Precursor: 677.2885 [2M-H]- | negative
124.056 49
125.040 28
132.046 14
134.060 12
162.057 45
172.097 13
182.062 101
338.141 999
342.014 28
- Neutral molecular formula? C17H22FNO5
- Structure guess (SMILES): C1COCCC1C(CNC(=O)COc1cc(C)ccc1F)C(=O)O
- Instrument: Bruker timsTOF Pro 2
- Which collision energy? stepped 20/40/60 eV
- CCS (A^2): 251.1
